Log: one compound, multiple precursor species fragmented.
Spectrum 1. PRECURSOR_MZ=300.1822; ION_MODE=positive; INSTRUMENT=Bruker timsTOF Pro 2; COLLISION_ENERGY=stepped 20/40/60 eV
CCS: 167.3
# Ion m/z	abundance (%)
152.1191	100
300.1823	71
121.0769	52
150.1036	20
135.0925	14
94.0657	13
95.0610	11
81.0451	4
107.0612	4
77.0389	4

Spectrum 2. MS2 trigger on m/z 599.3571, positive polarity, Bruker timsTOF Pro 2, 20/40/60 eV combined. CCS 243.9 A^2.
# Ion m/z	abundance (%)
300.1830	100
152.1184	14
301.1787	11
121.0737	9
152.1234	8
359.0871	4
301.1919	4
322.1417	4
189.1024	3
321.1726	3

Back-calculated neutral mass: 299.1749 from 300.1822 as [M+H]+; 299.1749 from 599.3571 as [2M+H]+.
1. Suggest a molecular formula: C16H21N5O
2. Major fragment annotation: from the [M+H]+ precursor, 152.1191 C8H14N3+, 150.1036 C8H12N3+, 135.0925 C8H11N2+, 121.0769 C7H9N2+, 94.0657 C6H8N+
3. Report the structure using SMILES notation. O=C(C1CCc2cn[nH]c2C1)N1CCC(c2c[nH]cn2)CC1
4. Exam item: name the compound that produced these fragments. 6-[4-(1H-imidazol-4-yl)piperidine-1-carbonyl]-4,5,6,7-tetrahydro-1H-indazole
